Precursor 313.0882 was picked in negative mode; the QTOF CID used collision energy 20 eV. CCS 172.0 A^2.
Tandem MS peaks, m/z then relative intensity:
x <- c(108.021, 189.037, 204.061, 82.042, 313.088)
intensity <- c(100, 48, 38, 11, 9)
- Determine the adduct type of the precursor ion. [M-H]-
- Which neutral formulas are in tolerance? C11H23O6PS (+0.6 ppm), C8H13F3N6O4 (+1.4 ppm), C14H14N6OS (+1.6 ppm), C9H20FN4O3PS (-7.3 ppm), C18H16ClFN2 (-10.0 ppm); 61 CHNOPSFCl formulas within 10 ppm
- Neutral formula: C14H14N6OS
- Enter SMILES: CSc1cnn(-c2ccccc2)c1NC(=O)Nc1cc[nH]n1
- State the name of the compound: 3-[4-(methylsulfanyl)-1-phenyl-1H-pyrazol-5-yl]-1-(1H-pyrazol-3-yl)urea
